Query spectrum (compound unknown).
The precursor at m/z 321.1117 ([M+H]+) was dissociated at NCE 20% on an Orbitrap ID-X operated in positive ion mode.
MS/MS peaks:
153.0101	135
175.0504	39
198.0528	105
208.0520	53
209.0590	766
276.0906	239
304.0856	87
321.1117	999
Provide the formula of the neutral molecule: C15H17ClN4O2. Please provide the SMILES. Cn1nc(-c2ccccc2Cl)nc1NC(=O)C1CCOCC1.
